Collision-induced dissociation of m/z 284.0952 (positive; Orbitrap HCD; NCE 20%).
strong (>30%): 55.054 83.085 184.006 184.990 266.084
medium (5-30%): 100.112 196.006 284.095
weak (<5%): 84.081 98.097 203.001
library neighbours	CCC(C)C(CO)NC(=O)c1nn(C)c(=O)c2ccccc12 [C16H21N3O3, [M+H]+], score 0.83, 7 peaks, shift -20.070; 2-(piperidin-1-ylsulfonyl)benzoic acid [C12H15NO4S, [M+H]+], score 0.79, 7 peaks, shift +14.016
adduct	[M+H]+
neutral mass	283.0878
formula	C13H17NO4S
fragments	266.084 C13H16NO3S+; 196.006 C8H6NO3S+; 184.990 C7H5O4S+; 184.006 C7H6NO3S+; 100.112 C6H14N+; 83.085 C6H11+; 55.054 C4H7+
neutral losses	H2O (water) to 266.084
diagnostic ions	84.081 = tetrahydropyridinium (piperidine type)
smiles	CC1CCCCN1S(=O)(=O)c1ccccc1C(=O)O
